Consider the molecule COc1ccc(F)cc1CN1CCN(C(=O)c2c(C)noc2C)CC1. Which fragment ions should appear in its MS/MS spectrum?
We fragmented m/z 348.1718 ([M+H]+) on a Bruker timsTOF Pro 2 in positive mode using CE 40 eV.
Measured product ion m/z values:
strong (>30%): 109.0451 [C7H6F+] 139.0558 [C8H8FO+]
medium (5-30%): 111.0608 [C7H8F+] 83.0294 [C5H4F+]
weak (<5%): 137.0502 91.0545 [C7H7+]
